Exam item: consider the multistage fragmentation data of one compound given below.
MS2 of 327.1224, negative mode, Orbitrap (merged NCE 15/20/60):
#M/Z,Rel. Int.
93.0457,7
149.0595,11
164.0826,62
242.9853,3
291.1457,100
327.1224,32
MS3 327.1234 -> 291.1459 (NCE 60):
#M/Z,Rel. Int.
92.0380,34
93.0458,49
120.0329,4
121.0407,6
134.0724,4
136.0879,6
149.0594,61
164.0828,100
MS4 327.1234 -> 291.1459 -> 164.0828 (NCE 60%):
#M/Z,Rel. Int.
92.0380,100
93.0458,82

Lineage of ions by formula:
C14H20ClN4O3- -(ClH)-> C14H19N4O3- -(C6H9NO2)-> C8H10N3O-
Determine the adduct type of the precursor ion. [M+Cl]-
Best-fit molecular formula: C14H20N4O3
Identify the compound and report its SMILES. CN(C)C(=O)c1cc(NC(=O)NC2(C)CCOC2)ccn1
Name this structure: N,N-dimethyl-4-{[(3-methyloxolan-3-yl)carbamoyl]amino}pyridine-2-carboxamide
